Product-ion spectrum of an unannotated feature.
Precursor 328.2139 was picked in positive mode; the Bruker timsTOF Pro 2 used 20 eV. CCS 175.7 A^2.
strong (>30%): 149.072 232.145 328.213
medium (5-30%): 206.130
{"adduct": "[M+H]+", "neutral_mass": "327.2059", "fragments": "232.145 C13H18N3O+; 206.130 C11H16N3O+; 149.072 C8H9N2O+", "formula": "C18H25N5O", "rdbe": "9", "name": "3-{2-[(3,5-dimethyl-1H-pyrazol-1-yl)methyl]pyrrolidine-1-carbonyl}-N,N-dimethylpyridin-2-amine", "smiles": "Cc1cc(C)n(CC2CCCN2C(=O)c2cccnc2N(C)C)n1"}
